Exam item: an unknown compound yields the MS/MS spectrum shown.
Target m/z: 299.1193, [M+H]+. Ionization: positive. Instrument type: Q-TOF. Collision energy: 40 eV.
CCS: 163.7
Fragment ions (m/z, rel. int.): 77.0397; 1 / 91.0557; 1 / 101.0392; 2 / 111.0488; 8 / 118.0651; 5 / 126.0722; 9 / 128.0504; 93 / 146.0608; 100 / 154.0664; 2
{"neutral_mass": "298.1118", "formula": "C17H15FN2O2", "groups": "amide, lactam, benzene ring, aryl fluoride", "name": "N-(2-fluorophenyl)-N-methyl-2-oxo-1,2,3,4-tetrahydroquinoline-4-carboxamide", "smiles": "CN(C(=O)C1CC(=O)Nc2ccccc21)c1ccccc1F"}
